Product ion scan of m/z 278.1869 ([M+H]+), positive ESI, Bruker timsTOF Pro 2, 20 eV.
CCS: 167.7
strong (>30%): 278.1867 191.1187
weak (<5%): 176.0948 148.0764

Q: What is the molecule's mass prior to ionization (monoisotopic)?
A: 277.1790
Q: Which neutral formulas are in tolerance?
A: C8H23N9S (-0.3 ppm), C15H23N3O2 (+2.2 ppm), C13H28NO3P (-3.8 ppm), C14H28ClNO2 (-4.4 ppm), C10H24ClN7 (+5.2 ppm); 7 CHNOPSFCl formulas within 10 ppm
Q: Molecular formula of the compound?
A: C15H23N3O2
Q: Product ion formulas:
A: 191.1187 C11H15N2O+
Q: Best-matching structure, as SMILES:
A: CN(C)C(=O)CCN1CCN(c2ccccc2O)CC1
